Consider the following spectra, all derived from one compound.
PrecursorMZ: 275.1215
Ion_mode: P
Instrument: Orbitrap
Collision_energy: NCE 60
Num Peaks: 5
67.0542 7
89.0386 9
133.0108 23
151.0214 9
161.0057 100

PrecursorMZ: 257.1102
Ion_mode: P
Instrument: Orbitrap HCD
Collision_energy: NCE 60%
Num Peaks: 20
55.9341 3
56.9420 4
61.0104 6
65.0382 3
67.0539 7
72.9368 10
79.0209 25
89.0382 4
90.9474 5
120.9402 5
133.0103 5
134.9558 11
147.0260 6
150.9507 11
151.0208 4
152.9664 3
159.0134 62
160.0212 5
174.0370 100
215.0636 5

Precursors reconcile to 274.1142 from 275.1215 as [M+H]+; 274.1135 from 257.1102 as [M+H-H2O]+.
Question: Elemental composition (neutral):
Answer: C15H18N2OS
Question: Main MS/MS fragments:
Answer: from the [M+H-H2O]+ precursor, 215.0636 C12H11N2S+; 174.0370 C10H8NS+; 159.0134 C9H5NS+; 133.0103 C8H5S+; 67.0539 C5H7+
Question: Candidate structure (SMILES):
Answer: CN(C(=O)c1cc2ccccc2s1)C(CN)C1CC1
